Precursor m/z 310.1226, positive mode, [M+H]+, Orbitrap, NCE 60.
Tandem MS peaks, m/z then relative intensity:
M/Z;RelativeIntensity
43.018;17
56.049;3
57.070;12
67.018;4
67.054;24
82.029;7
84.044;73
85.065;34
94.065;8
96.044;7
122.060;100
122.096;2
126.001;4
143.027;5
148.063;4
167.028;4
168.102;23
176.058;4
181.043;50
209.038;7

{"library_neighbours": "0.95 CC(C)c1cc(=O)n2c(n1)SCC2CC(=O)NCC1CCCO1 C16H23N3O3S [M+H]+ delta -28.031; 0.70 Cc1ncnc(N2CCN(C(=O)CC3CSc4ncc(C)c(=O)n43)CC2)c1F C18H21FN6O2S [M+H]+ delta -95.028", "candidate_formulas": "C22H15NO (-0.1 ppm), C14H17ClFN5 (-1.1 ppm), C14H19N3O3S (+2.0 ppm); 20 CHNOPSFCl formulas within 5 ppm", "formula": "C14H19N3O3S", "precursor_ion": "C14H20N3O3S+", "fragments": "181.043 C8H9N2OS+; 168.102 C9H14NO2+; 122.060 C7H8NO+; 85.065 C5H9O+; 84.044 C4H6NO+; 67.054 C5H7+; 57.070 C4H9+; 43.018 C2H3O+", "smiles": "Cc1cnc2n(c1=O)C(CC(=O)NCC1CCCO1)CS2"}
